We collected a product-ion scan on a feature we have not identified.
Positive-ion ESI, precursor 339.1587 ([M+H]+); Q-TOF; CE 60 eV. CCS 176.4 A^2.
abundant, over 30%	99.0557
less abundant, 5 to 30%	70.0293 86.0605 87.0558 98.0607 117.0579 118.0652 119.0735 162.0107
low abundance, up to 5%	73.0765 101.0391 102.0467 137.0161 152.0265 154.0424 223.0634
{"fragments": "162.0107 C9H5ClN+, 117.0579 C8H7N+, 99.0557 C4H7N2O+, 87.0558 C3H7N2O+, 86.0605 C4H8NO+", "formula": "C16H23ClN4O2", "groups": "lactam; tertiary amine; urea; benzene ring; aryl chloride", "smiles": "CN(C)C(CNC(=O)N1CCNC(=O)CC1)c1ccc(Cl)cc1"}
